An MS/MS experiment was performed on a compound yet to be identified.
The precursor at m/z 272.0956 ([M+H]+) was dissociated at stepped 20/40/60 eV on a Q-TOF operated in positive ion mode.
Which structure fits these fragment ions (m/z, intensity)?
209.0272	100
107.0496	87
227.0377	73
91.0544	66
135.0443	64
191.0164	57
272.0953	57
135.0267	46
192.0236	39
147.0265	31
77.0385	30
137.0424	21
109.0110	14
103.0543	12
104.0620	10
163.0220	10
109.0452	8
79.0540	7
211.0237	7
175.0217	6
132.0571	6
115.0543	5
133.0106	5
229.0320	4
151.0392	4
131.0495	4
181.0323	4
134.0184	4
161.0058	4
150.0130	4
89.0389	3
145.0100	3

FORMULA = C12H17NO4S
GROUPS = carboxylic acid; sulfonamide; benzene ring
SMILES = CC(C)c1ccc(C(=O)O)cc1S(=O)(=O)N(C)C
NAME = 3-(dimethylsulfamoyl)-4-(propan-2-yl)benzoic acid
